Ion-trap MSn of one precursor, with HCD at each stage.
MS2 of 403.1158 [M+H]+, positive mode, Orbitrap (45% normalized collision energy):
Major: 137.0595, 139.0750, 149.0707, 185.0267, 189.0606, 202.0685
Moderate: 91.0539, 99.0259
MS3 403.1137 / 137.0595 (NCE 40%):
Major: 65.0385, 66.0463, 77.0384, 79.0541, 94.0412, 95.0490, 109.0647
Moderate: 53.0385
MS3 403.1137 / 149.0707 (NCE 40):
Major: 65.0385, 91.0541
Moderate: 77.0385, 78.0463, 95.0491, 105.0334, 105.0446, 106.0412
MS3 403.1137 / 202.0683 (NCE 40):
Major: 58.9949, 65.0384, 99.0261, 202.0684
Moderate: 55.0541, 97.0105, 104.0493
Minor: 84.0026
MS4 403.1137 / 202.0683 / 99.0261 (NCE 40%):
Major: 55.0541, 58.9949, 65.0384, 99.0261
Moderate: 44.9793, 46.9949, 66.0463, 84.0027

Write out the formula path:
C20H23N2O3S2+, minus C8H11NO3S gives C12H12NS+
FORMULA	C20H22N2O3S2
SMILES	c1c(S(=O)(=O)NCCc2sc(-c3ccccc3)nc2C)ccc(OC)c1C
